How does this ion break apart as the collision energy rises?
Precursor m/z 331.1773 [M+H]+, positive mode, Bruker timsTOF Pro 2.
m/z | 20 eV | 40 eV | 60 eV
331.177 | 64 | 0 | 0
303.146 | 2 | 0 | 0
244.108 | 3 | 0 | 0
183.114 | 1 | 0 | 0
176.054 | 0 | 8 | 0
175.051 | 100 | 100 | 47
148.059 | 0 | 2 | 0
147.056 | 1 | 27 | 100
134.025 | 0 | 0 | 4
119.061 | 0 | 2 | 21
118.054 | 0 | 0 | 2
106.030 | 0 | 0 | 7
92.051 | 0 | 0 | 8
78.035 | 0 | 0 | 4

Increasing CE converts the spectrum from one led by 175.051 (C9H7N2O2+) to one led by 147.056 (C8H7N2O+).
- Formula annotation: C17H22N4O3
- 2D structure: Cn1cc(C(=O)N2CCC(N3CCOCC3)C2)c(-c2ccoc2)n1
